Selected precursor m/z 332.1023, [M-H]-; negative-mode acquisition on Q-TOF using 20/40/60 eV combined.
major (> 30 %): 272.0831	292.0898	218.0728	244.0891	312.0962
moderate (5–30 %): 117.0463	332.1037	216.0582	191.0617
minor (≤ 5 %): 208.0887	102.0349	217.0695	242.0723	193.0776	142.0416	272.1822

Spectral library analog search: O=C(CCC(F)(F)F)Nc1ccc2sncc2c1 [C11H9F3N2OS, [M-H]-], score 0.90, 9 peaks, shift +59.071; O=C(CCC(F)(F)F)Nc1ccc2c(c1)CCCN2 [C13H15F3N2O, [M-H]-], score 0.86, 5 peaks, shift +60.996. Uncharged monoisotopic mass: 333.1089. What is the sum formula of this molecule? C17H14F3N3O. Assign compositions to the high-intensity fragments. 312.0962 C17H12F2N3O-, 292.0898 C17H11FN3O-, 272.0831 C17H10N3O-, 218.0728 C14H8N3-, 117.0463 C7H5N2-. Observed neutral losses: FH (hydrogen fluoride) to 312.0962. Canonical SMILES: O=C(CCC(F)(F)F)Nc1ccc(-n2ncc3ccccc32)cc1.
